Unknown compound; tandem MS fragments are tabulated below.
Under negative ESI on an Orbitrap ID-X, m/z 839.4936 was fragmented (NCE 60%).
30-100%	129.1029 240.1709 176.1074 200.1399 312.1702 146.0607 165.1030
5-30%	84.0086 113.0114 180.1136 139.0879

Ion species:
[M+HCOO]-
Give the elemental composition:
C43H66N6O8
What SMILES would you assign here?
CCN(CC)CCCCC(NC(=O)C(CC(C)C)NC(=O)C(C)NC(=O)C(Cc1ccccc1)NC(=O)c1ccc(C(C)(C)C)cc1)C(=O)NC(CO)C(=O)OC
